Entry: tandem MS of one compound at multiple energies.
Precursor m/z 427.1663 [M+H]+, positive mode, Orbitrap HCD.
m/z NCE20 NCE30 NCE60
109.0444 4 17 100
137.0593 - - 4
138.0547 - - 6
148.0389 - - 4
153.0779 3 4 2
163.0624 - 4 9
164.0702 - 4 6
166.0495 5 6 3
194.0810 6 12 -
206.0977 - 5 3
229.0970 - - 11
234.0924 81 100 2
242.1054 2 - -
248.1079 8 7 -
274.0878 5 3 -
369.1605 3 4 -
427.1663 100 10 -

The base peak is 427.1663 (C23H24FN2O5+) when the collision energy is low and 109.0444 (C7H6F+) when it is high.
Annotated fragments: 234.0924 C13H13FNO2+; 194.0810 C10H12NO3+; 109.0444 C7H6F+. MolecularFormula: C23H23FN2O5. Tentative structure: COc1ccc(NC(=O)Cn2cc(OCc3ccccc3F)c(=O)cc2C)c(OC)c1.
